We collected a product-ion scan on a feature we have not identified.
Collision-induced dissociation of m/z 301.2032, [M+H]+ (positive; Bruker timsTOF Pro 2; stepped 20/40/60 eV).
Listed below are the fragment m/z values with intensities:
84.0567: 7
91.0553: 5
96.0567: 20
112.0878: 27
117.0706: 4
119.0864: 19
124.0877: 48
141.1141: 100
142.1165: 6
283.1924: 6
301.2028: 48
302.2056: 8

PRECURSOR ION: C17H25N4O+
FRAGMENTS: 283.1924 C17H23N4+; 141.1141 C6H13N4+; 124.0877 C6H10N3+; 119.0864 C9H11+; 112.0878 C5H10N3+; 96.0567 C4H6N3+; 91.0553 C7H7+; 84.0567 C3H6N3+
FORMULA: C17H24N4O
RDBE: 8
SMILES: CCn1cnnc1CCNC(=O)CC(C)c1ccccc1C
